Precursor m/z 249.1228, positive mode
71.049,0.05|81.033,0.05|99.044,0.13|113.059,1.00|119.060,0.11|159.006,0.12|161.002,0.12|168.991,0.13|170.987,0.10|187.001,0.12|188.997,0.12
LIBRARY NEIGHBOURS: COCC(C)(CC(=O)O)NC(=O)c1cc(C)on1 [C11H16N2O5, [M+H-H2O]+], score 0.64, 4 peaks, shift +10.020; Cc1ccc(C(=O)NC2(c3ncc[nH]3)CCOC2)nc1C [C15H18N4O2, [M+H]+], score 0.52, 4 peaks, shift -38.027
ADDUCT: [M+H-H2O]+
FORMULA: C13H18N2O4
PRECURSOR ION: C13H17N2O3+
FRAGMENTS: 119.060 C7H7N2+, 113.059 C6H9O2+, 99.044 C5H7O2+
GROUPS: carboxylic acid; amide; methoxy; pyridine
SMILES: CC(COC)(CC(=O)O)NC(=O)c1cccc(C)n1
INSTRUMENT: Orbitrap ID-X
COLLISION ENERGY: NCE 30
